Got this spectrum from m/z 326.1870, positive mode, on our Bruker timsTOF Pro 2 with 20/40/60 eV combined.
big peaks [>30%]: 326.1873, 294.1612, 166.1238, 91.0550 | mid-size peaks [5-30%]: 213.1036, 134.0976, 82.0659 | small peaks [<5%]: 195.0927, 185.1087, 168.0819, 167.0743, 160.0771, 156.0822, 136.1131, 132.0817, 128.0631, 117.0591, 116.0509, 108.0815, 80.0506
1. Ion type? [M+H]+
2. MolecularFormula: C19H23N3O2
3. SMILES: CC#CCN1CCC(OC)(c2nc(Cc3ccccc3)no2)CC1
